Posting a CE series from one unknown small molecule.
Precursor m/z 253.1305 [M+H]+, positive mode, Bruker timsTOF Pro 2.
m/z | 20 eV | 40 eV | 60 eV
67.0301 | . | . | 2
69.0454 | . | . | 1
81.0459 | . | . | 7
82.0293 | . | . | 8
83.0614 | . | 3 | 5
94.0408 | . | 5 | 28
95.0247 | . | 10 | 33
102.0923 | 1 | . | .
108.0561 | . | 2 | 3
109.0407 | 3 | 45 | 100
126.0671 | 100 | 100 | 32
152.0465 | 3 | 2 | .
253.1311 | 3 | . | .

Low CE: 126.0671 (C5H8N3O+) most intense. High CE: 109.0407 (C5H5N2O+) most intense.
- Which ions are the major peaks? 126.0671 C5H8N3O+; 109.0407 C5H5N2O+; 95.0247 C4H3N2O+; 94.0408 C4H4N3+
- Assigned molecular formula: C11H16N4O3
- What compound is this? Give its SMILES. COc1nccc(NC(=O)NC2(CO)CCC2)n1
- Record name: 3-[1-(hydroxymethyl)cyclobutyl]-1-(2-methoxypyrimidin-4-yl)urea
